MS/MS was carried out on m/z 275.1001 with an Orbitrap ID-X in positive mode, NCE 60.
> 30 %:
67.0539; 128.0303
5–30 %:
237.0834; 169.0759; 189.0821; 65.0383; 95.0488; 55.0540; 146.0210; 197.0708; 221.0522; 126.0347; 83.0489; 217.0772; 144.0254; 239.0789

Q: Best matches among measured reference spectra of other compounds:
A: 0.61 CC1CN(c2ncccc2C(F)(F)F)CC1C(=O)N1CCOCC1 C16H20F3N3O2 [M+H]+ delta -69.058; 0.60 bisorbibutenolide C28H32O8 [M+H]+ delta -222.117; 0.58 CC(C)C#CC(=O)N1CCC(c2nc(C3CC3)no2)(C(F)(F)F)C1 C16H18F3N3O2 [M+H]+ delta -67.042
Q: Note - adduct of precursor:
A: [M+H]+
Q: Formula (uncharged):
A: C12H13F3N2O2
Q: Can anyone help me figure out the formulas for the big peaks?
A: 237.0834 C12H11F2N2O+; 128.0303 C6H4F2N+; 67.0539 C5H7+
Q: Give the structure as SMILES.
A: CC1CN(c2ncccc2C(F)(F)F)CC1C(=O)O
